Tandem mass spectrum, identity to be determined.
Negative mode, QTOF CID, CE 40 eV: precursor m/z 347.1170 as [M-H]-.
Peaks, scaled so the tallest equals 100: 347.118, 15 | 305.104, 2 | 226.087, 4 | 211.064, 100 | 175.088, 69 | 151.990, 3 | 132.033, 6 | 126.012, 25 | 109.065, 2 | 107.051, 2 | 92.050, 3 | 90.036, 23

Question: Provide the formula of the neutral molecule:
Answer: C18H21ClN2O3
Question: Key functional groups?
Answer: amide, benzene ring, furan, aryl chloride
Question: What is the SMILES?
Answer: CCCNC(=O)c1ccc(NC(=O)c2c(C)oc(C)c2C)cc1Cl
Question: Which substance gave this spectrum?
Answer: N-[3-chloro-4-(propylcarbamoyl)phenyl]-2,4,5-trimethylfuran-3-carboxamide
